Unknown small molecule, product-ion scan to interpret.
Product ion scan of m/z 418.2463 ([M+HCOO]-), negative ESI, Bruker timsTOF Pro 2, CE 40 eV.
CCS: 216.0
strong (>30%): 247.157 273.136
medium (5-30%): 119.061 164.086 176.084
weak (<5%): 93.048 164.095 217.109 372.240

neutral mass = 373.2478
precursor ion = C21H32N5O4-
fragments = 372.240 C20H30N5O2-, 273.136 C14H17N4O2-, 247.157 C13H19N4O-, 176.084 C9H10N3O-, 119.061 C7H7N2-
neutral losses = CH2O2 (formic acid from the adduct) to 372.240
formula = C20H31N5O2
rdbe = 8
groups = amide; urea; piperidine; pyrazole
smiles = C1(C(=O)N2CCC(NC(=O)NC3CCCCC3)CC2)CCc2[nH]ncc2C1
